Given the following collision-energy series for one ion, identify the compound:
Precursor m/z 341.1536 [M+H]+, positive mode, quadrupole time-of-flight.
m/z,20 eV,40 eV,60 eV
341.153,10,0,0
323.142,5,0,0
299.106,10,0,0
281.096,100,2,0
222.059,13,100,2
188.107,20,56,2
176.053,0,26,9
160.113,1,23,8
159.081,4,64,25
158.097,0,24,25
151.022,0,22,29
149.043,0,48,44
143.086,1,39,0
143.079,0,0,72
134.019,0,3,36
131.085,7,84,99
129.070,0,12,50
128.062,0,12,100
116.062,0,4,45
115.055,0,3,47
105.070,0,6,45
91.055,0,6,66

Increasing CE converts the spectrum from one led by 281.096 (C13H17N2O3S+) to one led by 128.062 (C10H8+).
{"fragments": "299.106 C13H19N2O4S+, 281.096 C13H17N2O3S+, 222.059 C11H12NO2S+, 188.107 C12H14NO+, 176.053 C10H10NS+, 160.113 C11H14N+, 159.081 C11H11O+, 158.097 C11H12N+", "formula": "C16H24N2O4S", "smiles": "Cc1ccc(C2CN(S(=O)(=O)N(C)C(C)C)CC2C(=O)O)cc1"}
